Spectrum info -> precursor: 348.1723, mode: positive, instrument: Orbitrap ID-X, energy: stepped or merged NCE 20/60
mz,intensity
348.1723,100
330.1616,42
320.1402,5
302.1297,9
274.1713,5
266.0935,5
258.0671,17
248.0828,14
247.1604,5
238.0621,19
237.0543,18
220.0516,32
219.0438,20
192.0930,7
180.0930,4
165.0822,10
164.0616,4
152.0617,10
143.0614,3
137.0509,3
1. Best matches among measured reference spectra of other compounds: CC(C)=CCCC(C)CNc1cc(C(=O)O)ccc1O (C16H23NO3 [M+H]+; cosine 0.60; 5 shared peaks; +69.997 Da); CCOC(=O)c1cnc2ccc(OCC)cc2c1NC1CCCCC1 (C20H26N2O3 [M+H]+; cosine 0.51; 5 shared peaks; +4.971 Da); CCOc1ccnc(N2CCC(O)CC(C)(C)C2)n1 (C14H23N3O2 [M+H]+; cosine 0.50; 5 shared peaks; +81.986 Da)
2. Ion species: [M+H]+
3. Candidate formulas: C13H25F4N3OS (-1.2 ppm), C18H22FN3O3 (+1.5 ppm), C13H26ClN7S (-2.5 ppm); 25 CHNOPSFCl formulas within 5 ppm
4. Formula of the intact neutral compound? C18H22FN3O3
5. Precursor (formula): C18H23FN3O3+
6. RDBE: 9
7. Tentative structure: CCn1cc(C(=O)O)c(=O)c2c(N)c(F)c(NC3CCCCC3)cc21
